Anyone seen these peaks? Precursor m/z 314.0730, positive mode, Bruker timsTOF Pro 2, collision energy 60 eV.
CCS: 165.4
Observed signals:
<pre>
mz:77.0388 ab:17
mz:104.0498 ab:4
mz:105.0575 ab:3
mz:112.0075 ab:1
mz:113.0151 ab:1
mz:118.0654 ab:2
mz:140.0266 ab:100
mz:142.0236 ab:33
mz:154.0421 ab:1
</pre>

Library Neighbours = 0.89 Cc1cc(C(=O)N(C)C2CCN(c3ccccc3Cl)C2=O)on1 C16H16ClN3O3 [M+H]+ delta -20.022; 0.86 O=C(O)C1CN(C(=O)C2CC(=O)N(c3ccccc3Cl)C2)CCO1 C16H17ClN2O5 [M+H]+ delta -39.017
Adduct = [M+H]+
Candidate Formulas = C10H19NO6S2 (+1.1 ppm), C13H16ClN3O2S (+1.8 ppm), C11H15N5O2S2 (-3.2 ppm), C22H7N3 (+5.5 ppm); 64 CHNOPSFCl formulas within 10 ppm
Formula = C13H16ClN3O2S
Fragments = 140.0266 C7H7ClN+, 105.0575 C7H7N+, 104.0498 C7H6N+, 77.0388 C6H5+
Groups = aniline nitrogen, sulfonamide, benzene ring, imidazole, aryl chloride
Smiles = c1(Cl)ccccc1N(CC)S(=O)(=O)c1cn(C)c(C)n1
Name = N-(2-chlorophenyl)-N-ethyl-1,2-dimethyl-1H-imidazole-4-sulfonamide
